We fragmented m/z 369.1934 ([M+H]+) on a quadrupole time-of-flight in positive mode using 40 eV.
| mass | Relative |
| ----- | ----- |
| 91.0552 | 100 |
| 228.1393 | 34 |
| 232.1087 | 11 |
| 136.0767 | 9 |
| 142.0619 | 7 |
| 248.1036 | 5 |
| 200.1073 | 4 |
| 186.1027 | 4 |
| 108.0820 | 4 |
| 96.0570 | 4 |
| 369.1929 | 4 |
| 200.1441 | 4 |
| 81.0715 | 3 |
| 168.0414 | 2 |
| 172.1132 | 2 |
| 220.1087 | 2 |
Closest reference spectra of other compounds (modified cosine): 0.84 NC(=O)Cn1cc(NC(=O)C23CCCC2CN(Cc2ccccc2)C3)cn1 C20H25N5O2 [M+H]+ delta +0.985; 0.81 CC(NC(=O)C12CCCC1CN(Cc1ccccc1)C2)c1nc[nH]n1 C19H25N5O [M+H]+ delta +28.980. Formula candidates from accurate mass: C14H30Cl2N6O (+0.8 ppm), C20H24N4O3 (+3.5 ppm), C15H30FN2O5P (-4.1 ppm), C20H27ClF2N2 (+8.3 ppm), C14H29FN4O4S (-8.8 ppm); 56 CHNOPSFCl formulas within 10 ppm. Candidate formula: C20H24N4O3. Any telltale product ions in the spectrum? 91.0552 = benzyl/tropylium. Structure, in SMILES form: O=C(O)Cn1ccc(NC(=O)C2CN(Cc3ccccc3)CC23CCC3)n1. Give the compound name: 2-(3-{6-benzyl-6-azaspiro[3.4]octane-8-amido}-1H-pyrazol-1-yl)acetic acid.
